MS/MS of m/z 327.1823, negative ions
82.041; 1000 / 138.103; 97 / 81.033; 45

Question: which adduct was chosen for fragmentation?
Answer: [M-H]-
Question: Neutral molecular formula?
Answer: C18H24N4O2
Question: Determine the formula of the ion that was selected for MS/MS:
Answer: C18H23N4O2-
Question: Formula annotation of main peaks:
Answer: 138.103 C7H12N3-; 82.041 C3H4N3-
Question: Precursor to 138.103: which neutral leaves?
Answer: C11H11NO2
Question: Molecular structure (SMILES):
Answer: c1cccc(C(CC(=O)Nc2ccnn2CC(C)C)NC(C)=O)c1
Question: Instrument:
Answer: Bruker timsTOF Pro 2
Question: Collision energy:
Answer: 60 eV
Question: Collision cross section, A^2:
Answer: 182.2
